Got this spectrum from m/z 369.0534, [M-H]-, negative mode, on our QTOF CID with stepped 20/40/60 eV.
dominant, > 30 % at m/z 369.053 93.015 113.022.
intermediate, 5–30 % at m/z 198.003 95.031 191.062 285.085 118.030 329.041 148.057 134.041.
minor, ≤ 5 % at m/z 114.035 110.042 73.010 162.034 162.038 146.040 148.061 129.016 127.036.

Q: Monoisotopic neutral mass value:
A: 370.0599
Q: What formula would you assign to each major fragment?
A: 198.003 C8H5FNO2S-; 118.030 C7H4NO-; 95.031 C6H4F-
Q: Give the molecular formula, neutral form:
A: C16H13F3N2O3S
Q: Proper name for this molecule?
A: 2,6-difluoro-N-[1-(2-fluorophenyl)-2-oxopyrrolidin-3-yl]benzene-1-sulfonamide
Q: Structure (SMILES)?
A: C1CN(c2ccccc2F)C(=O)C1NS(=O)(=O)c1c(F)cccc1F
